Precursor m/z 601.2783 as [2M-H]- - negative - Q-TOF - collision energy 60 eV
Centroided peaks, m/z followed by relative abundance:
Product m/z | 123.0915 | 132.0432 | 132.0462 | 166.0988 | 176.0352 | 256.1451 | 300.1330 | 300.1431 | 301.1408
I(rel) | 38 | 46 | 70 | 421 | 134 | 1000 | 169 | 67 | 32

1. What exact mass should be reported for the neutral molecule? 301.1426
2. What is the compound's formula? C16H19N3O3
3. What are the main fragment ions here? 256.1451 C15H18N3O-, 176.0352 C9H6NO3-, 166.0988 C8H12N3O-, 132.0462 C8H6NO-, 123.0915 C7H11N2-
4. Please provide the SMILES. Cc1ccc(NC(=O)c2cc(C(C)C)nn2C)cc1C(=O)O
5. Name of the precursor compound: 2-methyl-5-[1-methyl-3-(propan-2-yl)-1H-pyrazole-5-amido]benzoic acid
